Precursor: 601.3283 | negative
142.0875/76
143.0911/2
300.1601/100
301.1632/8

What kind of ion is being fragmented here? [2M-H]-. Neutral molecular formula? C18H23NO3. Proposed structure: C1C(C(=O)O)CCC(C)N1C(=O)Cc1ccc2c(c1)CCC2. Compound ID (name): 1-[2-(2,3-dihydro-1H-inden-5-yl)acetyl]-6-methylpiperidine-3-carboxylic acid. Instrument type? Bruker timsTOF Pro 2. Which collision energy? 20/40/60 eV combined. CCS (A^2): 242.2.
